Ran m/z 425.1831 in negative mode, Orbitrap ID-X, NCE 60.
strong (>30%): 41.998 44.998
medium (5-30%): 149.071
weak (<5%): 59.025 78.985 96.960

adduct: [M+HCOO]-
precursor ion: C22H25N4O5-
fragments: 149.071 C8H9N2O-; 59.025 CH3N2O-; 41.998 CNO-
formula: C21H24N4O3
smiles: NC(=O)NCc1ccc(C(=O)NCC2CC(=O)N(Cc3ccccc3)C2)cc1
